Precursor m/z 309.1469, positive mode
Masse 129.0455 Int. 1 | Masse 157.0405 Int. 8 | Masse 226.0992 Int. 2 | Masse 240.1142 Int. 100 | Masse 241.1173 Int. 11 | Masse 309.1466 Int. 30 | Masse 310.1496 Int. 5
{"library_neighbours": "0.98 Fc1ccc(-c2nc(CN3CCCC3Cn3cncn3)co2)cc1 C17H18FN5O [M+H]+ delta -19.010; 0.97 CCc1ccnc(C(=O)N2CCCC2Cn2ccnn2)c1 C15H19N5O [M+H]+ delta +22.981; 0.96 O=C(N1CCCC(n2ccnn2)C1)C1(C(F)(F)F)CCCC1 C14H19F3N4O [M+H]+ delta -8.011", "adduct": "[M+H]+", "candidate_formulas": "C16H16N6O (+3.5 ppm), C16H24N2S2 (+5.0 ppm), C12H22ClFN4O2 (-6.2 ppm); 36 CHNOPSFCl formulas within 10 ppm", "formula": "C16H16N6O", "smiles": "O=C(c1ccnc2ccncc12)N1CCCC1Cn1ccnn1", "name": "4-[(2S)-2-[(1H-1,2,3-triazol-1-yl)methyl]pyrrolidine-1-carbonyl]-1,6-naphthyridine", "instrument": "Bruker timsTOF Pro 2", "collision_energy": "20 eV", "ccs": "166.0"}
